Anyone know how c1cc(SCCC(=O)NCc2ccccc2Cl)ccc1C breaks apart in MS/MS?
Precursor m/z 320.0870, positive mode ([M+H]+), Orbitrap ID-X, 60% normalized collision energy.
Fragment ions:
[125.015,100%] C7H6Cl+, [123.026,36%] C7H7S+, [137.042,28%] C8H9S+, [97.010,23%], [44.979,10%] CHS+, [151.057,5%] C9H11S+, [70.065,3%] C4H8N+, [146.072,2%]
